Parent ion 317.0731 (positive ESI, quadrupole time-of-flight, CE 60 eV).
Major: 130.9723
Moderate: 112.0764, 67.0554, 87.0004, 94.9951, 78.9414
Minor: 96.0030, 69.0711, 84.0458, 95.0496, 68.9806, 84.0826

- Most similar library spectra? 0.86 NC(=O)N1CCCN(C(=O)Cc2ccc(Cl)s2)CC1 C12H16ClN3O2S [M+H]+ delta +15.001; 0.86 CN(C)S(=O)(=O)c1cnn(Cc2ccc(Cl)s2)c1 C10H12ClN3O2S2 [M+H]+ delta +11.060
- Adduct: [M+H]+
- Formula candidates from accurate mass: C11H11ClF2N6O (+2.3 ppm), C13H17ClN2O3S (+3.1 ppm), C9H15F3N4OS2 (+6.0 ppm); 80 CHNOPSFCl formulas within 10 ppm
- Composition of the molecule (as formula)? C13H17ClN2O3S
- Write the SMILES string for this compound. COC(=O)C1CCC(NC(=O)NCc2ccc(Cl)s2)C1
- Which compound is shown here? methyl (1S,3R)-3-({[(5-chlorothiophen-2-yl)methyl]carbamoyl}amino)cyclopentane-1-carboxylate
